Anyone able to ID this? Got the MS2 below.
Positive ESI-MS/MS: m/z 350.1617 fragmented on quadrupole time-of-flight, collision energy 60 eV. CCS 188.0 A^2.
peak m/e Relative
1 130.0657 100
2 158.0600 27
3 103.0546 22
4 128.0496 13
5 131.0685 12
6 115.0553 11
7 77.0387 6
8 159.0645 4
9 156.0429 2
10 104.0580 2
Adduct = [M+H]+
Formula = C19H19N5O2
Smiles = O=C(c1cnccn1)N1CCN(Cc2cc3ccccc3[nH]c2=O)CC1
Name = 3-{[4-(pyrazine-2-carbonyl)piperazin-1-yl]methyl}-1,2-dihydroquinolin-2-one
